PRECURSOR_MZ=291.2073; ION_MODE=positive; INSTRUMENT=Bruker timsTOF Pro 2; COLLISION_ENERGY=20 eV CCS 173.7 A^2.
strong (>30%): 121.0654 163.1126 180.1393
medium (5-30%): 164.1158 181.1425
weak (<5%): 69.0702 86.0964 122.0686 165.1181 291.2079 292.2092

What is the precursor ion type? [M+H]+
Molecular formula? C17H26N2O2
What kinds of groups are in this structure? urea, benzene ring
Tentative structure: CCCOc1cccc(CCNC(=O)NC2CC(C)C2)c1
